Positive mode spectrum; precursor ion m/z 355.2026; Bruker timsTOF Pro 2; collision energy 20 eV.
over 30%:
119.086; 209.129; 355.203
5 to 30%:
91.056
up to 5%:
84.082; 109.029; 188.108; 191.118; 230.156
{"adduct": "[M+H]+", "formula": "C21H26N2O3", "fragments": "209.129 C11H17N2O2+, 119.086 C9H11+, 109.029 C6H5O2+", "smiles": "Cc1occc1C(=O)NC1CCN(C(=O)C(C)(C)c2ccccc2)CC1"}
